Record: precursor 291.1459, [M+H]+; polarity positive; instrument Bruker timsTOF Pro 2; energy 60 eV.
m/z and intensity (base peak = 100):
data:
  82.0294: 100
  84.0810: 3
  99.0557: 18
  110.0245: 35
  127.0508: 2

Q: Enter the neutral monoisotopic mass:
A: 290.1379
Q: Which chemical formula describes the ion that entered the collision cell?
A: C14H19N4O3+
Q: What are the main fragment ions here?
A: 110.0245 C5H4NO2+, 99.0557 C4H7N2O+, 84.0810 C5H10N+, 82.0294 C4H4NO+
Q: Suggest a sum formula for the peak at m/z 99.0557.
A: C4H7N2O+
Q: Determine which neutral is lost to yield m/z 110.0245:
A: C9H15N3O
Q: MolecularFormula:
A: C14H18N4O3
Q: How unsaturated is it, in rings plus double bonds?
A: 8
Q: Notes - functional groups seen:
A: amide, pyrazole
Q: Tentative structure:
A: Cc1ncoc1C(=O)NC1CCCC1Oc1cnn(C)c1
Q: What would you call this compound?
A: 4-methyl-N-[(1S,2R)-2-[(1-methyl-1H-pyrazol-4-yl)oxy]cyclopentyl]-1,3-oxazole-5-carboxamide
